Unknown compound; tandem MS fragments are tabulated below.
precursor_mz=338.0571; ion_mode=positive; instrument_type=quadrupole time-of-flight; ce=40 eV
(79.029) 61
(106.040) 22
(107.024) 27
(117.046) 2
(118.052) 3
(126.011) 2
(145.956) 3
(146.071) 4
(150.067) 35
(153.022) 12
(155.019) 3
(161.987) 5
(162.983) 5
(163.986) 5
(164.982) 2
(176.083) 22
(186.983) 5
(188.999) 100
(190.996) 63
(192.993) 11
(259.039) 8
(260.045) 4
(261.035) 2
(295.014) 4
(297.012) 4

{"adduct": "[M+H]+", "formula": "C14H13Cl2N5O", "smiles": "O=C(c1cnccn1)N1CCN(c2ncc(Cl)cc2Cl)CC1"}
